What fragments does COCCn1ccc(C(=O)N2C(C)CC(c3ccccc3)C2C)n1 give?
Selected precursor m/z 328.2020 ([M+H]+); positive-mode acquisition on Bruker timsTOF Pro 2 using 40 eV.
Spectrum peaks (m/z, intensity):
91.0547=4 C7H7+, 95.0245=10 C4H3N2O+, 115.0546=4 C9H7+, 117.0702=32 C9H9+, 131.0858=3 C10H11+,
153.0664=100 C7H9N2O2+, 159.1174=3 C12H15+
Ion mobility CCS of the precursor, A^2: 181.5
